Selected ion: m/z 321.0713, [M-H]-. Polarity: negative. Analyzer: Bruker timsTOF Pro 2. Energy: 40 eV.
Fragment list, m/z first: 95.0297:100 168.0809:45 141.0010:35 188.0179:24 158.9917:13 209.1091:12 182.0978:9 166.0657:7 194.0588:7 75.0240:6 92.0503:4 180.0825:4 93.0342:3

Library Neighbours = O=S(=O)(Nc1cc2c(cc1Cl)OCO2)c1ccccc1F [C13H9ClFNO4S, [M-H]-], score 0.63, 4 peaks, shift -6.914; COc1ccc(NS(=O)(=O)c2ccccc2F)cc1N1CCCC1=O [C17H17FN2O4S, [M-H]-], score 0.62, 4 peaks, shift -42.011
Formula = C15H15FN2O3S
Fragments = 158.9917 C6H4FO2S-, 141.0010 C6H5O2S-, 95.0297 C6H4F-, 92.0503 C6H6N-, 75.0240 C6H3-
Smiles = CN(CC(=O)Nc1ccccc1)S(=O)(=O)c1ccccc1F
